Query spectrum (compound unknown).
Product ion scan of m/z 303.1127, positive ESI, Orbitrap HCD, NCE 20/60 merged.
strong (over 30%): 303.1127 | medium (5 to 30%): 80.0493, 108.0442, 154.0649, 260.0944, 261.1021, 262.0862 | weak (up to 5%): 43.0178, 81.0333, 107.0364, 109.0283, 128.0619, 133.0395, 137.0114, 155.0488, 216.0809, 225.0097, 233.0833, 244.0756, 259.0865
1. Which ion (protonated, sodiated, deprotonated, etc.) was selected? [M+H]+
2. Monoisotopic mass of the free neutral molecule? 302.1055
3. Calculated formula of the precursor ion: C19H15N2O2+
4. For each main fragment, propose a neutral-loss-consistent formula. 261.1021 C17H13N2O+; 260.0944 C17H12N2O+
5. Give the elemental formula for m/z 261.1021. C17H13N2O+
6. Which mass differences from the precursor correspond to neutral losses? C2H2O (ketene) to 261.1021
7. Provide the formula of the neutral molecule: C19H14N2O2
8. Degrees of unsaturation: 14
9. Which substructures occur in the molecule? amide; benzene ring
10. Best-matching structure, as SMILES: c1(-c2nc3cc(NC(C)=O)ccc3o2)cccc2ccccc12
11. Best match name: N-[2-(naphthalen-1-yl)-1,3-benzoxazol-5-yl]acetamide
